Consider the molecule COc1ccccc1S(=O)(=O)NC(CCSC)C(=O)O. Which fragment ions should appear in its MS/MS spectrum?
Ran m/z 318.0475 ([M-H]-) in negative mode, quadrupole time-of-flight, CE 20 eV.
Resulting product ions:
107.0502	4.7% <C7H7O->
171.0131	100.0% <C7H7O3S->
186.0242	21.1% <C7H8NO3S->
270.0449	13.2% <C11H12NO5S->
318.0496	79.9% <C12H16NO5S2->
Collision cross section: 169.4
